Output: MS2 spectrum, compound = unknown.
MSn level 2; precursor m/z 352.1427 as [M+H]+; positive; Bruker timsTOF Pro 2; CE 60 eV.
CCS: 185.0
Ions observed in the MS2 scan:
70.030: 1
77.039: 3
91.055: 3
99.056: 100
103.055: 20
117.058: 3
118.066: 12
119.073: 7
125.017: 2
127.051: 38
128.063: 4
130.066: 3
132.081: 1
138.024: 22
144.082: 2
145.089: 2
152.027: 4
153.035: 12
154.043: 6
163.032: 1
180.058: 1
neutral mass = 351.1350
diagnostic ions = 91.055 = benzyl/tropylium, 77.039 = phenyl
formula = C17H22ClN3O3
rdbe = 8
groups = imide, tertiary amine, urea, benzene ring, morpholine, aryl chloride
smiles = CC1(C)COC(c2cccc(Cl)c2)CN1CCN1C(=O)CNC1=O
